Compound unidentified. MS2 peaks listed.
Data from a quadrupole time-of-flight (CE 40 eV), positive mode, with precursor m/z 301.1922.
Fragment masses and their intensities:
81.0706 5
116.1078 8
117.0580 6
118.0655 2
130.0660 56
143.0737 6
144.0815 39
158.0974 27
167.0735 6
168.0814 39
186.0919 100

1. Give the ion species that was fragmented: [M+H]+
2. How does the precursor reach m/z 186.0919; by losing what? C6H13NO
3. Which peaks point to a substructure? 130.0660 = indolylmethyl (quinolinium)
4. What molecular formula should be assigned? C18H24N2O2
5. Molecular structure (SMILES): c1[nH]c2ccccc2c1CCCC(=O)NCC1CCCOC1
6. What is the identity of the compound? 4-(1H-indol-3-yl)-N-[(oxan-3-yl)methyl]butanamide
